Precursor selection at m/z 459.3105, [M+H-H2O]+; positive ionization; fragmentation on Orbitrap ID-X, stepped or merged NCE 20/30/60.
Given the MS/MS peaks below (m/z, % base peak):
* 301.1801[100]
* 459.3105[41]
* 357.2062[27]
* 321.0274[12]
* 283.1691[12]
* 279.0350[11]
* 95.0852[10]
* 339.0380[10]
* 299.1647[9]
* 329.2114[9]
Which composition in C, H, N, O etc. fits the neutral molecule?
C28H44O6
What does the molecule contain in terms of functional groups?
ketone, alcohol, steroid-type tetracycle
Inferred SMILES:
C=C(CC(O)C(C)(O)C1CCC2(O)C3=CC(=O)C4CC(O)C(O)CC4(C)C3CCC12C)C(C)C
Which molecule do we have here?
Ergosta-7,24(28)-dien-6-one, 2,3,14,20,22-pentahydroxy-, (2beta,3beta,5beta,22R)-
Occurs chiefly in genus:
Polyporus
